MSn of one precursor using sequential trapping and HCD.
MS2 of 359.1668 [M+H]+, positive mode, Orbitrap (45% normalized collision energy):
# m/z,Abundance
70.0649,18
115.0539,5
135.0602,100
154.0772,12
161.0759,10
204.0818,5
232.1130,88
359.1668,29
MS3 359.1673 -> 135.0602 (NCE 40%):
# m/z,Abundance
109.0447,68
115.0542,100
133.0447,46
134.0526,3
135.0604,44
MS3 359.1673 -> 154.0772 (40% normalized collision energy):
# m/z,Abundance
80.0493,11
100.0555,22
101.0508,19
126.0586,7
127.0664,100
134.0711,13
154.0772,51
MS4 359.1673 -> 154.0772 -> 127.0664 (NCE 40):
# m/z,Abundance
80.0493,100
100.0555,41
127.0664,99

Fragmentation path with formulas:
C19H21F2N4O+ -(C10H13FN4O)-> C9H8F+
C19H21F2N4O+ -(C12H12FNO)-> C7H9FN3+ -(CHN)-> C6H8FN2+
{"formula": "C19H20F2N4O", "smiles": "Cc1ncnc(N2CCN(C(=O)C3(c4ccc(F)cc4)CC3)CC2)c1F"}
